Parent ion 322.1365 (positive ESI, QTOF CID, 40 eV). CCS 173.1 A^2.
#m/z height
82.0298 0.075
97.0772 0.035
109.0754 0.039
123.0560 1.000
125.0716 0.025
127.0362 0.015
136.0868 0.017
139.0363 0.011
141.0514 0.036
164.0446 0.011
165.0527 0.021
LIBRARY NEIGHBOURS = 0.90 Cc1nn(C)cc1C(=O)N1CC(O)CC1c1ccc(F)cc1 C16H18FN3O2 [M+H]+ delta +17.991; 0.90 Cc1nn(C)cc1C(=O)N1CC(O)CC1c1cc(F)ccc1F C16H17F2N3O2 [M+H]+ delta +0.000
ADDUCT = [M+H]+
FORMULA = C16H17F2N3O2
FRAGMENTS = 141.0514 C8H7F2+; 97.0772 C5H9N2+
GROUPS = amide, alcohol, benzene ring, pyrrolidine, pyrazole, aryl fluoride
SMILES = c1c(C2CC(O)CN2C(=O)c2cn(C)nc2C)ccc(F)c1F
